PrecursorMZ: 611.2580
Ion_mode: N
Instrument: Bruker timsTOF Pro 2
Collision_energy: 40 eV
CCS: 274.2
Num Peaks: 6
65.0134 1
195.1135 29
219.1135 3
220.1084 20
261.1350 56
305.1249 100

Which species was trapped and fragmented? [2M-H]-. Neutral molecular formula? C14H18N4O4. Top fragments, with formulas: 305.1249 C14H17N4O4-; 261.1350 C13H17N4O2-; 195.1135 C10H15N2O2-. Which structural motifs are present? carboxylic acid, amide, lactam, pyrazole. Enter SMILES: O=C(O)c1cc(NC(=O)C2CC(=O)N(C3CCCC3)C2)[nH]n1.
